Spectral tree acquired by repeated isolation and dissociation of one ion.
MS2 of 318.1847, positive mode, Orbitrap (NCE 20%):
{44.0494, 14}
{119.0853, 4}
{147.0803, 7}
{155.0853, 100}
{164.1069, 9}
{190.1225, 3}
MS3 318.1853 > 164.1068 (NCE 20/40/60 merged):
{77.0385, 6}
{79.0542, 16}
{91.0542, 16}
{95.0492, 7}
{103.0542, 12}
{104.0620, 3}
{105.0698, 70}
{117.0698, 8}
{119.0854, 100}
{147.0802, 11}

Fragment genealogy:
C22H24NO+ -(C12H10)-> C10H14NO+
1. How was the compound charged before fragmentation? [M+H]+
2. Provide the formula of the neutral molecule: C22H23NO
3. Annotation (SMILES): Cc1cccc(CCC(=O)NC(C)c2cccc3ccccc23)c1
4. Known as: (R)-N-(1-(naphthalen-1-yl)ethyl)-3-(m-tolyl)propanamide
